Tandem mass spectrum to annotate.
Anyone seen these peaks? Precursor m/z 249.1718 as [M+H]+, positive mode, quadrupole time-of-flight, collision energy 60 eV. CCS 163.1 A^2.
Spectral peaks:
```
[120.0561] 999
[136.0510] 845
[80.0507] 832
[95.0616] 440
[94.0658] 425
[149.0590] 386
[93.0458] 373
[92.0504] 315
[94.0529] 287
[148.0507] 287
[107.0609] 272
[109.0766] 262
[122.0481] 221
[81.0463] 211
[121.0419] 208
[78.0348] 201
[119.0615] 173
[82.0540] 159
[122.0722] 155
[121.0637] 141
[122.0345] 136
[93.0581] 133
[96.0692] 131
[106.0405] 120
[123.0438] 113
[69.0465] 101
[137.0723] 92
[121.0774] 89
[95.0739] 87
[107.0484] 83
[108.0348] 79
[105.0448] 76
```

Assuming [M+H]+, subtracting the adduct gives 249.1718 - 1.0073 = 248.1645 Da for the neutral.
10 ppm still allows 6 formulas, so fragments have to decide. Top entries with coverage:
C10H21FN4O2 -1.3 ppm, 32%
C13H20N4O +3.3 ppm, 97%
C11H25N2O2P -3.4 ppm, 15%
C12H25ClN2O -4.1 ppm, 5%
Most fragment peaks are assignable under C13H20N4O, so it is kept (+3.3 ppm, RDBE 6).
With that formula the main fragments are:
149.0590 C7H7N3O+, loss of C6H14N
136.0510 C6H6N3O+, loss of C7H15N
120.0561 C6H6N3+, loss of C7H15NO
95.0616 C5H7N2+, loss of C8H14N2O
94.0658 C6H8N+, loss of C7H13N3O
94.0529 C5H6N2+, loss of C8H15N2O
93.0458 C5H5N2+, loss of C8H16N2O
92.0504 C6H6N+, loss of C7H15N3O
80.0507 C5H6N+, loss of C8H15N3O
Likely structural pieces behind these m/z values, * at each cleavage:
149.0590 *C(=O)Nc1cn(*)nc1C1CC1
120.0561 *Nc1cn(*)nc1C1CC1
Annotation: Cn1cc(NC(=O)NC2CC2(C)C)c(C2CC2)n1, C13H20N4O
